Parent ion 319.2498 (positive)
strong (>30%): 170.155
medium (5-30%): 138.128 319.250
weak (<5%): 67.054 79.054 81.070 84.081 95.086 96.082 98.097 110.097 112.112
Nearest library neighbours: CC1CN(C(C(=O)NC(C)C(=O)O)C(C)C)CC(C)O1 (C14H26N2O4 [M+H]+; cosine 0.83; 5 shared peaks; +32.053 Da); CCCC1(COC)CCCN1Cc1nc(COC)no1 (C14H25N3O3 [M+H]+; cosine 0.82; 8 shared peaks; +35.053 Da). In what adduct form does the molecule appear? [M+H]+. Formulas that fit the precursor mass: C18H30N4O (+1.8 ppm), C16H35N2O2P (-3.4 ppm), C17H34O5 (+6.0 ppm); 8 CHNOPSFCl formulas within 10 ppm. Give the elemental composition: C18H30N4O. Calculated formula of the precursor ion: C18H31N4O+. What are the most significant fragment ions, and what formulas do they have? 170.155 C10H20NO+, 138.128 C9H16N+. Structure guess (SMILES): COCCC1CCCCN(Cc2nnc(C3CC3)n2C2CC2)C1. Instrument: Bruker timsTOF Pro 2. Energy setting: 20/40/60 eV combined. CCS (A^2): 178.1.
